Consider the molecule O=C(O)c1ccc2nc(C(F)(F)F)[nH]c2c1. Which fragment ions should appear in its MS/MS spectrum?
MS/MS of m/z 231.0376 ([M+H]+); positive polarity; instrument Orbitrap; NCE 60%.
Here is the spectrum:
Big peaks, >30%: [211.0316 [C9H5F2N2O2+] 185.0322 [C8H4F3N2+] 184.0206 167.0416 [C8H5F2N2+] 165.0459 [C8H6FN2O+] 146.0236 [C8H4NO2+] 140.0306 130.0399 123.0352 90.0337 83.0290]
Mid-size peaks, 5-30%: [183.0365 [C8H5F2N2O+] 139.0190 120.0443 113.0396]
